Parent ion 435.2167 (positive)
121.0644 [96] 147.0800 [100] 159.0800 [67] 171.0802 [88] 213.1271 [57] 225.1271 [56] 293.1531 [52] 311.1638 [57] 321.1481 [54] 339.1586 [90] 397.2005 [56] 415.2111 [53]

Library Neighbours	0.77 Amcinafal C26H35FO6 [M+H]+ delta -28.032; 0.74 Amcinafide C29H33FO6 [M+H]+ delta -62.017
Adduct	[M+H]+
Neutral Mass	434.2105
Formula	C24H31FO6
Fragments	339.1586 C21H23O4+; 147.0800 C10H11O+; 121.0644 C8H9O+
Class	Steroids and steroid derivatives / Hydroxysteroids
Smiles	C1=CC2(C)C(=CC1=O)CCC1C3CC4OC(C)(C)OC4(C(=O)CO)C3(C)CC(O)C12F
Name	Triamcinolone acetonide
Instrument	Orbitrap ID-X
Collision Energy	NCE 15/20/60 merged
